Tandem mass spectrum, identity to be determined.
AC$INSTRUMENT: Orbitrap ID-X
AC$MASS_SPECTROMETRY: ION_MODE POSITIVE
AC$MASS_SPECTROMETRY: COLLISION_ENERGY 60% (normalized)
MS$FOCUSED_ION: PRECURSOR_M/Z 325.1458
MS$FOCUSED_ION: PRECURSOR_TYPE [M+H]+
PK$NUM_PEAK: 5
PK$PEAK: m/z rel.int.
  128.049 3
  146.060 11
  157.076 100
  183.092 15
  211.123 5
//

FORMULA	C18H17FN4O
SMILES	Fc1cnc(OC2CCN(c3ccc4ccccc4n3)CC2)nc1
